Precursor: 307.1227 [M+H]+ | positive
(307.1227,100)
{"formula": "C14H18N4O2S", "instrument": "Orbitrap ID-X", "collision_energy": "NCE 15%"}
